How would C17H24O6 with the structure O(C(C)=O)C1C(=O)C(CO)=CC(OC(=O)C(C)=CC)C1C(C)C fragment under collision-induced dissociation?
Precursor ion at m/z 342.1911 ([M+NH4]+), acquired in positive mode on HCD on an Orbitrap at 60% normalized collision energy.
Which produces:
strong (>30%): 55.0541 83.0490 123.0438
medium (5-30%): 95.0489 119.0854 165.0911 67.0540 91.0540 137.0959 43.0179 109.1011
